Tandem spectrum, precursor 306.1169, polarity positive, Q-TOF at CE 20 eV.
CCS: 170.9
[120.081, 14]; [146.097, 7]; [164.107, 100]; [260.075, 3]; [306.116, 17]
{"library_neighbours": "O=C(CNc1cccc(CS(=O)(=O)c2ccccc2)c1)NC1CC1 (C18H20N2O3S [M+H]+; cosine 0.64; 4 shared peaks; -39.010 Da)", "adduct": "[M+H]+", "formula": "C16H19NO3S", "precursor_ion": "C16H20NO3S+", "smiles": "O=S(=O)(Cc1cccc(NCCCO)c1)c1ccccc1", "name": "3-({3-[(benzenesulfonyl)methyl]phenyl}amino)propan-1-ol"}
